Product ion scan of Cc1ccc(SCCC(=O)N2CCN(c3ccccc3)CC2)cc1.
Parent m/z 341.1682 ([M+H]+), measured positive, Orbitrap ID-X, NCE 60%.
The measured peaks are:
strong (>30%): 120.0807 [C8H10N+] 123.0262 [C7H7S+] 137.0420 [C8H9S+] 163.1230 [C10H15N2+]
medium (5-30%): 44.0495 [C2H6N+] 44.9794 [CHS+] 106.0651 [C7H8N+] 118.0651 [C8H8N+] 146.0964 [C10H12N+] 149.0419 [C9H9S+] 151.0576 [C9H11S+] 161.1073 [C10H13N2+]
